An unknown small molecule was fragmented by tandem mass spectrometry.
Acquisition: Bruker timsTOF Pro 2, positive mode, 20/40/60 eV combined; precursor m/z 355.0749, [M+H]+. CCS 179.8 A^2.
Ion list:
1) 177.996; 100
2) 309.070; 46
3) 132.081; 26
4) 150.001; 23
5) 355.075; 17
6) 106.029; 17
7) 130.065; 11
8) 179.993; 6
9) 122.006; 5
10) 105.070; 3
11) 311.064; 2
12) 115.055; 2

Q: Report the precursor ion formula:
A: C18H15N2O4S+
Q: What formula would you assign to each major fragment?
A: 309.070 C17H13N2O2S+, 177.996 C8H4NO2S+, 132.081 C9H10N+
Q: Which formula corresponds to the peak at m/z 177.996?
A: C8H4NO2S+
Q: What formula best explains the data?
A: C18H14N2O4S
Q: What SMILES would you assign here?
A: O=C(O)C1Cc2ccccc2CN1C(=O)c1csc(-c2ccoc2)n1
Q: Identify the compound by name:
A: 2-[2-(furan-3-yl)-1,3-thiazole-4-carbonyl]-1,2,3,4-tetrahydroisoquinoline-3-carboxylic acid
